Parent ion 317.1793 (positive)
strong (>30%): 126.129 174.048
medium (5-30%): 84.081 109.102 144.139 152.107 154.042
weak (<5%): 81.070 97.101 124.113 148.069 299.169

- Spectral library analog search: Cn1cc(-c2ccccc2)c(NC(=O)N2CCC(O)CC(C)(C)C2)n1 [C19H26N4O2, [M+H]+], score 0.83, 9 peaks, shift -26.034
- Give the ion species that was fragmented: [M+H]+
- Anyone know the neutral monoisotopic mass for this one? 316.1711
- Formula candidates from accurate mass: C14H22F2N4O2 (+3.0 ppm), C16H28O4S (+3.8 ppm), C9H23ClF2N8 (+5.7 ppm), C17H29FS2 (+8.1 ppm); 22 CHNOPSFCl formulas within 10 ppm
- Best-fit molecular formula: C14H22F2N4O2
- Formula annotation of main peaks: 174.048 C6H6F2N3O+, 152.107 C9H14NO+, 144.139 C8H18NO+, 126.129 C8H16N+, 124.113 C8H14N+, 109.102 C8H13+, 97.101 C7H13+, 84.081 C5H10N+
- Compound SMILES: CC1(C)CC(O)CCN(C(=O)Nc2ccn(CC(F)F)n2)C1
- MS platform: Bruker timsTOF Pro 2
- Which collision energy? 40 eV
- Collision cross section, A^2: 174.1
